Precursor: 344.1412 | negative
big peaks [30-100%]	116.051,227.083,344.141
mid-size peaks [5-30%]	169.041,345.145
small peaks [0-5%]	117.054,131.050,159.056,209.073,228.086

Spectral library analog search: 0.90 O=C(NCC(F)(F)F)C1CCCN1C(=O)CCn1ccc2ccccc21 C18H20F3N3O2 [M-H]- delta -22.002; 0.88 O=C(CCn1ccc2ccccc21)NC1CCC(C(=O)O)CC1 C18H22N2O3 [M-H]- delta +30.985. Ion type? [M-H]-. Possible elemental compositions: C21H19N3O2 (+2.2 ppm), C16H20ClN7 (+4.7 ppm), C10H25ClFN7OS (-8.4 ppm), C18H20F5N (-9.0 ppm), C19H18F3N3 (+9.3 ppm); 60 CHNOPSFCl formulas within 10 ppm. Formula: C21H19N3O2. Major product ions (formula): 227.083 C13H11N2O2-; 169.041 C10H5N2O-; 116.051 C8H6N-. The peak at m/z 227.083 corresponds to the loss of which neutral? C8H7N. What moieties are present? amide, nitrile, benzene ring. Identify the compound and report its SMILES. Cc1ccc(-c2nc(CCNC(=O)c3cc(C#N)ccc3C)co2)cc1. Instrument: Bruker timsTOF Pro 2. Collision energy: stepped 20/40/60 eV. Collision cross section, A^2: 194.9.
